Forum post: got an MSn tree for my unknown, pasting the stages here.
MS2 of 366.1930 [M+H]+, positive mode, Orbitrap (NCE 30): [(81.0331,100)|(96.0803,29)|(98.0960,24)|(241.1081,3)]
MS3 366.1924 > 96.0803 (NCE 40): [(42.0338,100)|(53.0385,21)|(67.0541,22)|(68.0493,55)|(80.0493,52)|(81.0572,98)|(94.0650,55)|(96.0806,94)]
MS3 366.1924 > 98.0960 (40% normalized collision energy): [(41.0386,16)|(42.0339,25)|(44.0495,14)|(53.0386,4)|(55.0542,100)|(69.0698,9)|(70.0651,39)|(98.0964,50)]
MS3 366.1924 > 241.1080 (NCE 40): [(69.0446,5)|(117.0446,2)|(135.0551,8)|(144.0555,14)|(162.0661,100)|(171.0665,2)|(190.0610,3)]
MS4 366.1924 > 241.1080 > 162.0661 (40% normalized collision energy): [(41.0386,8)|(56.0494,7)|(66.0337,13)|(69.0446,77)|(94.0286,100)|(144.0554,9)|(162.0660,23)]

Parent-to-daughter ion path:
C20H24N5O2+ -(C14H14N4O2)-> C6H10N+
C20H24N5O2+ -(C14H12N4O2)-> C6H12N+
C20H24N5O2+ -(C7H11NO)-> C13H13N4O+
Top-ranked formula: C20H23N5O2
Structural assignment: CN1CCC(N(Cc2ccco2)C(=O)c2cccc(-n3cccn3)n2)CC1
